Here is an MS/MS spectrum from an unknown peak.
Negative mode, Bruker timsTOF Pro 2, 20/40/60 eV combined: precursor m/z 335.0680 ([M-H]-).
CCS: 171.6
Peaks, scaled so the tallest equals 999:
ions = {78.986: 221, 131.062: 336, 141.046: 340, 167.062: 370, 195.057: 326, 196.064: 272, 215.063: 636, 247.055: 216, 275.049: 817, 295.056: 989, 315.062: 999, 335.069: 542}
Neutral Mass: 336.0755
Precursor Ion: C13H14F3N2O3S-
Formula: C13H15F3N2O3S
Rdbe: 6
Groups: amide, aniline nitrogen, sulfonamide, benzene ring, trifluoromethyl
Smiles: C1CN(S(C)(=O)=O)c2cccc(NC(=O)CCC(F)(F)F)c21
